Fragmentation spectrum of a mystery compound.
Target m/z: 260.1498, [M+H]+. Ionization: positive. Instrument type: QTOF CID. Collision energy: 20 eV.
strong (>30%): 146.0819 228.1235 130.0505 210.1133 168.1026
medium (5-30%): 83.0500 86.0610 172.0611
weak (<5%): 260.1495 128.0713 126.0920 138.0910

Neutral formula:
C12H21NO5
Structural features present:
carboxylic acid; amide; methoxy; morpholine
SMILES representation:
COC(C)(C)CC(=O)N1CCOCC1CC(=O)O
